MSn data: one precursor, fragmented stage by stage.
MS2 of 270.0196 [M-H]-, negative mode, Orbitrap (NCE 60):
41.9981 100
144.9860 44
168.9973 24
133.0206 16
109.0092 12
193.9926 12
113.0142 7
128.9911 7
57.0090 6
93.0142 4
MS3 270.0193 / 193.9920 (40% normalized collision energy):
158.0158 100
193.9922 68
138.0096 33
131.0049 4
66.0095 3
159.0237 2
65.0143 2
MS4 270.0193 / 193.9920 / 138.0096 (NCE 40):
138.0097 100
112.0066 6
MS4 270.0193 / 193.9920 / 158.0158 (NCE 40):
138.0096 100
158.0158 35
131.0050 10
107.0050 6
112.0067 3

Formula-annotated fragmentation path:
C9H6ClFN5O2-, minus CH4N2O2 gives C8H2ClFN3-, minus ClH gives C8HFN3-
1. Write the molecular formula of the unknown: C9H7ClFN5O2
2. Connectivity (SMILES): Nc1nonc1C(=Nc1ccc(F)c(Cl)c1)NO
